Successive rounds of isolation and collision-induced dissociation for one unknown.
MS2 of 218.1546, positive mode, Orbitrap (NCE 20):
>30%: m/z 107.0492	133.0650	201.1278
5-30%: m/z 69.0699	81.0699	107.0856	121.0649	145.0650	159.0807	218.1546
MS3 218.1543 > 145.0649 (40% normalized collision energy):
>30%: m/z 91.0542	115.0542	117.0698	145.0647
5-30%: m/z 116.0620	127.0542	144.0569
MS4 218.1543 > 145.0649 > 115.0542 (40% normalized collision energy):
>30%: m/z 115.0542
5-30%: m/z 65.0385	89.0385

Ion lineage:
C14H20NO+ -(C4H11N)-> C10H9O+ -(CH2O)-> C9H7+
Question: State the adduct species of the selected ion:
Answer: [M+H-H2O]+
Question: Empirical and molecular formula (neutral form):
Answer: C14H21NO2
Question: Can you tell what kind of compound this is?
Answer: Organooxygen compounds / Alcohols and polyols
Question: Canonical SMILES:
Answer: NCC(c1ccc(O)cc1)C1(O)CCCCC1
